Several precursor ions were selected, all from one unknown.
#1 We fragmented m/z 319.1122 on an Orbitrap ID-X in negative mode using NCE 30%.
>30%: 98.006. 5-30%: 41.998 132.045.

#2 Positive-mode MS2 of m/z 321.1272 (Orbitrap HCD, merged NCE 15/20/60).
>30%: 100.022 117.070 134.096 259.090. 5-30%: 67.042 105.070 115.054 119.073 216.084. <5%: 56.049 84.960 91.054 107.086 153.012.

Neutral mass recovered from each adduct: 320.1195 from 319.1122 as [M-H]-; 320.1199 from 321.1272 as [M+H]+.
FORMULA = C16H20N2O3S
FRAGMENTS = from the [M+H]+ precursor, 259.090 C14H15N2OS+, 134.096 C9H12N+, 119.073 C8H9N+, 117.070 C9H9+, 100.022 C4H6NS+
SMILES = Cc1ccc(C(CNC(=O)Nc2cccs2)OCCO)cc1
